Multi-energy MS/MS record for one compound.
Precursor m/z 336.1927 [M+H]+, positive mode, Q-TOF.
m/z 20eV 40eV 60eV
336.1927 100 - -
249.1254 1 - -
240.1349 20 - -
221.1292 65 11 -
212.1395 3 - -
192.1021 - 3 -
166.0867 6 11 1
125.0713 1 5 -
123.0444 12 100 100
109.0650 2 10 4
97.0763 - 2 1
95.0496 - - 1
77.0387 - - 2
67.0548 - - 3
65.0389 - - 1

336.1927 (C17H26N3O4+) is most intense at low collision energy but is overtaken by 123.0444 (C7H7O2+) at high collision energy.
fragments	240.1349 C11H18N3O3+; 221.1292 C12H17N2O2+; 166.0867 C9H12NO2+; 123.0444 C7H7O2+
formula	C17H25N3O4
smiles	Cc1cc(C)c(C(=O)N2CCN(CC(=O)N3CCOCC3)CC2)o1
